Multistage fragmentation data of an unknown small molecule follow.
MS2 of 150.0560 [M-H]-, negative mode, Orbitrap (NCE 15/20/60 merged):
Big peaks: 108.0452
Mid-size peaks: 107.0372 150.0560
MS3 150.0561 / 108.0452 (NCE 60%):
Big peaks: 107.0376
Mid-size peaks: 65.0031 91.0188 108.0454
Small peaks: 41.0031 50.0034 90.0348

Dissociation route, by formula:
C8H8NO2-, minus C2H2O gives C6H6NO-
- Composition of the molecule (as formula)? C8H9NO2
- Based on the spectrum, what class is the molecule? Benzene and substituted derivatives / Anilides
- 2D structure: c1(NC(C)=O)ccccc1O
- What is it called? 2-Acetamidophenol
